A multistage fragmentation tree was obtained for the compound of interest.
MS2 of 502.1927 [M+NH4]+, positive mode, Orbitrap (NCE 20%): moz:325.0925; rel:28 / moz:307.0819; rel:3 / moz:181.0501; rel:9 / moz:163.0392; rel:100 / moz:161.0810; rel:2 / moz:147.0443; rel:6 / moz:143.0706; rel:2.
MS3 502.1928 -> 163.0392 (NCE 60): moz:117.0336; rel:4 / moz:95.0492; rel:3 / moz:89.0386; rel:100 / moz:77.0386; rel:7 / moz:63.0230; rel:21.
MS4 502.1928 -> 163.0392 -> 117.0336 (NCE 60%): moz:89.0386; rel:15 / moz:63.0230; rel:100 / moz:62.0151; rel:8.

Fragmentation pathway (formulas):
C22H32NO12+ -(C13H25NO9)-> C9H7O3+ -(CH2O2)-> C8H5O+
MolecularFormula: C22H28O12. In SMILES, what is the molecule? CC(COC1OC(COC(=O)C=Cc2ccc(O)c(O)c2)C(O)C(O)C1O)C1(O)COC(=O)C1.
